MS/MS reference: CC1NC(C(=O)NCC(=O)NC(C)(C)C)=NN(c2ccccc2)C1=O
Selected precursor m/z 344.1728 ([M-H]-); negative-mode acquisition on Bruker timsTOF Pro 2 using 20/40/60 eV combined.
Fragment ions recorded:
67.031 | 5 <C3H3N2->; 92.051 | 63 <C6H6N->; 95.026 | 7 <C4H3N2O->; 117.047 | 5 <C7H5N2->; 146.061 | 3 <C9H8NO->; 155.082 | 3 <C7H11N2O2->; 188.083 | 100 <C10H10N3O->; 344.174 | 33 <C17H22N5O3->
